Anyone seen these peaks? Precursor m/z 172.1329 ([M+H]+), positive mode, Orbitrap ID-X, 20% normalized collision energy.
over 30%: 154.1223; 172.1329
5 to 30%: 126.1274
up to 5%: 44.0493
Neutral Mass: 171.1259
Candidate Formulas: C9H17NO2 (-1.8 ppm)
Formula: C9H17NO2
Fragments: 154.1223 C9H16NO+, 126.1274 C8H16N+, 44.0493 C2H6N+
Smiles: CC(C)(C(=O)O)C1CCCNC1
